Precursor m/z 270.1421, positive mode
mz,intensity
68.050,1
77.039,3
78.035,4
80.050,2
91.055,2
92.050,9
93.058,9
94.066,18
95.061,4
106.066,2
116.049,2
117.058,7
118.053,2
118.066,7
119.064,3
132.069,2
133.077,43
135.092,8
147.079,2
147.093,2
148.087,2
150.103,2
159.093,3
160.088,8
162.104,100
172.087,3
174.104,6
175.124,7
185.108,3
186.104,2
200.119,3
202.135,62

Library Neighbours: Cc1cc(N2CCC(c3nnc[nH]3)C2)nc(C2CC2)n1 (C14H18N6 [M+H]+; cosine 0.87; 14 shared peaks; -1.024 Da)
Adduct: [M+H]+
Neutral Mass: 269.1340
Formula: C13H17F2N3O
Fragments: 200.119 C12H14N3+, 172.087 C10H10N3+, 135.092 C8H11N2+, 118.066 C5H9FNO+, 117.058 C5H8FNO+
Smiles: Cc1cc(N2CCC(OC(F)F)C2)nc(C2CC2)n1
Instrument: Bruker timsTOF Pro 2
Collision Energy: 60 eV
Ccs: 161.0
